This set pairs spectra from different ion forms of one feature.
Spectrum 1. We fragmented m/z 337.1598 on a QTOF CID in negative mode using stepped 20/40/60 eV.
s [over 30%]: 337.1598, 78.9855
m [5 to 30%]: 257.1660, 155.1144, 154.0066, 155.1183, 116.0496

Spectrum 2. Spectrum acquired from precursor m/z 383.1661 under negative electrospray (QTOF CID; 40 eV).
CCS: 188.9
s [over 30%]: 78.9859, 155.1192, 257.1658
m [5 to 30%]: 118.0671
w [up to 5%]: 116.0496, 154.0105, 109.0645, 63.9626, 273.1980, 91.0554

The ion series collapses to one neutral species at 338.1671 from 337.1598 as [M-H]-; 338.1679 from 383.1661 as [M+HCOO]-.
Q: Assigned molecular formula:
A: C17H26N2O3S
Q: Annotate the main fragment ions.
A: from the [M-H]- precursor, 257.1660 C16H21N2O-; 155.1183 C8H15N2O-; 116.0496 C8H6N-; 78.9855 CH3O2S-
Q: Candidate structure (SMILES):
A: CS(=O)(=O)Cc1ccccc1CNC(=O)CCC1CCNCC1
